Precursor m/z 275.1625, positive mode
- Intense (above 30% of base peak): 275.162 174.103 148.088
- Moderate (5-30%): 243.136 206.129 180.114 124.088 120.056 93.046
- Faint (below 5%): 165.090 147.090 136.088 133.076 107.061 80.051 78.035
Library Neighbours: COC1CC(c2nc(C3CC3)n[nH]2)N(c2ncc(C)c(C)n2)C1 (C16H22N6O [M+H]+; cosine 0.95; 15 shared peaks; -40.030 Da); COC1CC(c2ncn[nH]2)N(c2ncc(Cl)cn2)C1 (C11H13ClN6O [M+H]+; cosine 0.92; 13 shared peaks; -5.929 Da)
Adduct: [M+H]+
Formula: C13H18N6O
Fragments: 243.136 C12H15N6+; 206.129 C11H16N3O+; 180.114 C9H14N3O+; 174.103 C10H12N3+; 148.088 C8H10N3+
Neutral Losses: CH4O (methanol) to 243.136
Smiles: COC1CC(c2ncn[nH]2)N(c2ncc(C)c(C)n2)C1
Instrument: Bruker timsTOF Pro 2
Collision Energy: stepped 20/40/60 eV
Ccs: 161.8
